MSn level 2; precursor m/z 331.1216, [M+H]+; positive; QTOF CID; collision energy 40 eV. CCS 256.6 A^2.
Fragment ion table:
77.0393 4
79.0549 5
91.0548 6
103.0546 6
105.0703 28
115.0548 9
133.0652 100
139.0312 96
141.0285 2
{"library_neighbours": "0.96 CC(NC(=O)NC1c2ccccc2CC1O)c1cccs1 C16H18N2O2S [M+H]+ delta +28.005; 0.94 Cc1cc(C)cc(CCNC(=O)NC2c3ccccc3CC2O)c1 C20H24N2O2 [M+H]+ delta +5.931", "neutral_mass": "330.1135", "formula": "C18H19ClN2O2", "groups": "alcohol; urea; benzene ring; aryl chloride", "smiles": "Cc1cc(CNC(=O)NC2c3ccccc3CC2O)ccc1Cl"}
